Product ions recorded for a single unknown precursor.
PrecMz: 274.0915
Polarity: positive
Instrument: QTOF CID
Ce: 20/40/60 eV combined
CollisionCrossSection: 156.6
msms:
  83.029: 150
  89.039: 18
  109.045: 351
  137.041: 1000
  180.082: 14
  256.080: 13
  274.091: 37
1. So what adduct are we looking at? [M+H]+
2. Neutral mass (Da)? 273.0835
3. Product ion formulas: 137.041 C8H6FO+; 109.045 C7H6F+
4. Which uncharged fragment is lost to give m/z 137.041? C4H11NO2S
5. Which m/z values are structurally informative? 109.045 = fluorobenzyl
6. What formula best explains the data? C12H16FNO3S
7. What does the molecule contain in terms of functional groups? amide; benzene ring; aryl fluoride
8. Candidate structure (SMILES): CCS(=O)(=O)CCNC(=O)c1cc(C)ccc1F
